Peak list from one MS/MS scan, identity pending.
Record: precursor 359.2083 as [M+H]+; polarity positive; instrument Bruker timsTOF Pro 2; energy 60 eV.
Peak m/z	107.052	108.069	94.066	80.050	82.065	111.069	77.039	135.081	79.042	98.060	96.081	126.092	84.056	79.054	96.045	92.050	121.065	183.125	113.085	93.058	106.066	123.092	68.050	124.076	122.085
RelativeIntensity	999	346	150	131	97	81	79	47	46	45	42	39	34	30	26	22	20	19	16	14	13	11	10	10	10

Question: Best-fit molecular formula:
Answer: C19H26N4O3
Question: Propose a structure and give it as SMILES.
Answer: CCOc1ccc(CCC(=O)N2CC(OC)C(c3cn(C)nn3)C2)cc1
